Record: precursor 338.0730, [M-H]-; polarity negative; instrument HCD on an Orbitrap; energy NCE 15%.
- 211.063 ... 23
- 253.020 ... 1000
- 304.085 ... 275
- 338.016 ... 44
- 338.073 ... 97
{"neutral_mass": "339.0808", "formula": "C15H18ClN3O2S", "fragments": "253.020 C11H10ClN2OS-", "name": "N-{[5-(butanoylamino)-2-chlorophenyl]carbamothioyl}cyclopropanecarboxamide", "smiles": "CCCC(=O)Nc1ccc(Cl)c(NC(=S)NC(=O)C2CC2)c1"}
